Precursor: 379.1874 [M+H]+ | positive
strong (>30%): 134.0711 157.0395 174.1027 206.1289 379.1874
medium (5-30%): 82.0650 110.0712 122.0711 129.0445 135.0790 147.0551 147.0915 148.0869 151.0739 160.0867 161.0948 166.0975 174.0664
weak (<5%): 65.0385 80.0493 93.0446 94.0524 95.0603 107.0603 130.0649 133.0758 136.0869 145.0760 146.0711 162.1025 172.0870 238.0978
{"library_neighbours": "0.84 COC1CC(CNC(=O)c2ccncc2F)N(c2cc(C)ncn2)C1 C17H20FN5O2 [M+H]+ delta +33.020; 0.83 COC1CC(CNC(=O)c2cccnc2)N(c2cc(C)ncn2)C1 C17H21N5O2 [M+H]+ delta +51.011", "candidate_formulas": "C20H22N6O2 (-0.8 ppm), C15H23ClN10 (+1.5 ppm), C17H23FN6O3 (-3.8 ppm); 43 CHNOPSFCl formulas within 5 ppm", "formula": "C20H22N6O2", "fragments": "206.1289 C11H16N3O+, 174.1027 C10H12N3+, 157.0395 C9H5N2O+, 147.0551 C8H7N2O+, 134.0711 C7H8N3+", "groups": "amide, methoxy, pyridine, pyrrolidine, pyrimidine", "smiles": "C1C(OC)CN(c2cc(C)ncn2)C1CNC(=O)c1cnc2cnccc2c1", "instrument": "Orbitrap ID-X", "collision_energy": "merged NCE 20/45/60"}
